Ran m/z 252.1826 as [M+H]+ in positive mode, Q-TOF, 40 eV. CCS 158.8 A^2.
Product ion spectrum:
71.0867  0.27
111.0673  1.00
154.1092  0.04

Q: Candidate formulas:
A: C9H22FN5O2 (-1.7 ppm), C12H21N5O (+2.8 ppm), C11H25NO5 (+8.2 ppm); 5 CHNOPSFCl formulas within 10 ppm
Q: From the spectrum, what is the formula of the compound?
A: C12H21N5O
Q: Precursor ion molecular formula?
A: C12H22N5O+
Q: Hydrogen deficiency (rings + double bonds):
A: 5
Q: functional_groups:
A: amide
Q: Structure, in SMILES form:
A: CCC(CC)C(=O)NC(C)c1nnnn1C1CC1
